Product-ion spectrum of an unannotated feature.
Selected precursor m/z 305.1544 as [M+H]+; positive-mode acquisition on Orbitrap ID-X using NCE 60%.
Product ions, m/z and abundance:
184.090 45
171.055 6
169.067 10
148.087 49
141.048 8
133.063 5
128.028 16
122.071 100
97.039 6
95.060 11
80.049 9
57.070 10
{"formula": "C14H20N6S", "smiles": "CC(C)(C)c1nnc(N2CCN(c3ncccn3)CC2)s1", "name": "2-[4-(5-tert-butyl-1,3,4-thiadiazol-2-yl)piperazin-1-yl]pyrimidine"}
